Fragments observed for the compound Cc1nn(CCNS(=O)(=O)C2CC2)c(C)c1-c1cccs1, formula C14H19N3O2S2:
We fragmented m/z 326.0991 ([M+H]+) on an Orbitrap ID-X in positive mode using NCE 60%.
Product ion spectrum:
>30% | 41.0384 179.0637 191.0636
5-30% | 42.0336 44.0492 138.0368 148.0423 178.0559
